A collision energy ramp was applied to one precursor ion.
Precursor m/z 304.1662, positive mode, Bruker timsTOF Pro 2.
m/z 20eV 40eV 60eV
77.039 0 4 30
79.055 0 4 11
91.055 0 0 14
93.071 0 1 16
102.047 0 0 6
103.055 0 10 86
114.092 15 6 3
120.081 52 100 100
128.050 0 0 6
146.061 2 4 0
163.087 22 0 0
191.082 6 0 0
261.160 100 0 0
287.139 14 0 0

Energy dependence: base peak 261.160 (C15H21N2O2+) at low CE -> 120.081 (C8H10N+) at high CE.
1. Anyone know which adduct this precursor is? [M+H]+
2. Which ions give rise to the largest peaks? 287.139 C16H19N2O3+; 261.160 C15H21N2O2+; 163.087 C9H11N2O+; 120.081 C8H10N+; 114.092 C6H12NO+; 103.055 C8H7+; 93.071 C7H9+; 91.055 C7H7+
3. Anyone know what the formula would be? C16H21N3O3
4. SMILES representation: N(C(N)=O)C(Cc1ccccc1)C(=O)NC1CC2CCC1O2
